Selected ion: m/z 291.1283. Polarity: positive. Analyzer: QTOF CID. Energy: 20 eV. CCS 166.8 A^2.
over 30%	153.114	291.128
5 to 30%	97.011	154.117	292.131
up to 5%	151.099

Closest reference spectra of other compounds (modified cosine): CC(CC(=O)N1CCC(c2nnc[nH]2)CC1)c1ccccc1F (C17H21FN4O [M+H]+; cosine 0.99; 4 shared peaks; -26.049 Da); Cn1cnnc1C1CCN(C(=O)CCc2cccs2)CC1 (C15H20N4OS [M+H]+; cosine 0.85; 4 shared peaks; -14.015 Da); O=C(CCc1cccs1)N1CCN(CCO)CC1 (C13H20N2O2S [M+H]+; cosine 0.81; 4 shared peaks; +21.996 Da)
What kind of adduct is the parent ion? [M+H]+
Neutral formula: C14H18N4OS
Major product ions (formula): 153.114 C7H13N4+; 97.011 C5H5S+
Suggested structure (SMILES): C(Cc1cccs1)C(=O)N1CCC(c2nnc[nH]2)CC1
